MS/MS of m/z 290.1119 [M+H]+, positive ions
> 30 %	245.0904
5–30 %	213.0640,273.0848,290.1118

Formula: C12H14F3N3O2
Smiles: COC1CC(C(N)=O)N(c2cc(C(F)(F)F)ccn2)C1
Instrument: Bruker timsTOF Pro 2
Collision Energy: 20 eV
Ccs: 158.1
